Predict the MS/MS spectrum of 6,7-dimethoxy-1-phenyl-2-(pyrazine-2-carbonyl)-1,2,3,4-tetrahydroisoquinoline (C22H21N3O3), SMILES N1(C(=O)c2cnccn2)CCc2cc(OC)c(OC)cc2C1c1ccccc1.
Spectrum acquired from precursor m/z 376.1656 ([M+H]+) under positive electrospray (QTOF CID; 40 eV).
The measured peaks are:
- major (over 30%): 222.104 [C14H12N3+], 253.123 [C17H17O2+], 91.054 [C7H7+], 115.055 [C9H7+], 209.096 [C15H13O+], 105.070 [C8H9+], 238.099 [C14H12N3O+]
- moderate (5 to 30%): 207.081 [C15H11O+]
Ion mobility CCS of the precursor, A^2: 191.6
